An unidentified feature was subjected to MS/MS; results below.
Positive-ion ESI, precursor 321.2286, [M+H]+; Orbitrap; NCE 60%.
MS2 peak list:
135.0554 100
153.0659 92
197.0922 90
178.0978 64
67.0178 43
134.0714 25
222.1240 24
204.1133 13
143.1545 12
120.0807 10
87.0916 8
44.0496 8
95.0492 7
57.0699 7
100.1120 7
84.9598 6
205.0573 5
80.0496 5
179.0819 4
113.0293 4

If [M+H]+ is correct, the neutral compound is 321.2286 - 1.0073 = 320.2213 Da.
Searched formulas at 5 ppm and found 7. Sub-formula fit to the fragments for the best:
C17H28N4O2 +0.3 ppm, 80%
C10H28N10S -1.8 ppm, 9%
C12H29ClN8 +3.0 ppm, 20%
m/z 153.0659 fits C17H28N4O2 (as C7H9N2O2+) and rules out C12H29ClN8.
Consensus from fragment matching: C17H28N4O2 (+0.3 ppm error, RDBE 6).
Peak-by-peak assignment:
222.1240 C11H16N3O2+, loss of C6H13N
204.1133 C11H14N3O+, loss of C6H15NO
178.0978 C9H12N3O+, loss of C8H17NO
153.0659 C7H9N2O2+, loss of C10H20N2
143.1545 C8H19N2+, loss of C9H10N2O2
135.0554 C7H7N2O+, loss of C10H22N2O
134.0714 C7H8N3+, loss of C10H21NO2
120.0807 C8H10N+, loss of C9H19N3O2
67.0178 C4H3O+, loss of C13H26N4O
Pieces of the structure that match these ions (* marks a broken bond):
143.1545 *N1CCN(CC(C)C)CC1
Note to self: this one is CC(C)CN1CCN(C(=O)c2n[nH]c3c2CC(C)OC3C)CC1, C17H28N4O2.
